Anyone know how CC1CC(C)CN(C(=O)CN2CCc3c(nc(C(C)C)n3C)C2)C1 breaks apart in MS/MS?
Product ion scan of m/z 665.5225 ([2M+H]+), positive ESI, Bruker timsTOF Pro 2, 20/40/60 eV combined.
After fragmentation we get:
112.110 (2), 113.118 (2), 126.129 (3), 151.122 (27), 163.122 (11), 183.151 (14), 333.266 (100)
